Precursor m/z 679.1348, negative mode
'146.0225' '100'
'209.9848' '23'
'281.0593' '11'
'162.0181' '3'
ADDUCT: [2M-H]-
NEUTRAL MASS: 340.0705
FORMULA: C12H15F3N2O4S
SMILES: C(C)C(C)N(CC(=O)O)S(=O)(=O)c1cccnc1C(F)(F)F
INSTRUMENT: Bruker timsTOF Pro 2
COLLISION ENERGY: 60 eV
CCS: 235.0
